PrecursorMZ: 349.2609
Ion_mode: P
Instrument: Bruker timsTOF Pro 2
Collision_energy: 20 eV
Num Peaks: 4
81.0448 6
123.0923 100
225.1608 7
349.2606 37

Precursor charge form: [M+H]+. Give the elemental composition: C19H32N4O2. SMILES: N1(C(=O)CCC2CCCO2)CCCN(Cc2cnn(C(C)C)c2)CC1.
